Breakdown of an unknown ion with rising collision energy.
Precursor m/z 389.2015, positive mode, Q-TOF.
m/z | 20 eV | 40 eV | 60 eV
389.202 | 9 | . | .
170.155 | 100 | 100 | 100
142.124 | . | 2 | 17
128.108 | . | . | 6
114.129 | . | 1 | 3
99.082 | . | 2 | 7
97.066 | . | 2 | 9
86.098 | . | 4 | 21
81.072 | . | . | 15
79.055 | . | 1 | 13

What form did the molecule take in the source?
[M+H]+
What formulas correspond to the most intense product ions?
170.155 C10H20NO+; 142.124 C8H16NO+; 86.098 C5H12N+; 81.072 C6H9+; 79.055 C6H7+
Neutral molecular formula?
C20H28N4O2S
Structure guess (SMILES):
CCCN(Cc1nnc(C(=O)Nc2ccc(C)cc2)s1)CC1CCCCO1
Any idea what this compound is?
N-(4-methylphenyl)-5-({[(oxan-2-yl)methyl](propyl)amino}methyl)-1,3,4-thiadiazole-2-carboxamide
